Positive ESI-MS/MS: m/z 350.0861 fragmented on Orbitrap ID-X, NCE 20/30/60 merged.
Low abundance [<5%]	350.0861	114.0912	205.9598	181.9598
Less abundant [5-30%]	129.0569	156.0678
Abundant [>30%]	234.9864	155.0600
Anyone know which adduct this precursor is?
[M+H]+
Molecular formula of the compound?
C16H20BrN3O
Structure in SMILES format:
CCC1CN(Cc2cnn(-c3ccc(Br)cc3)c2)CC1O
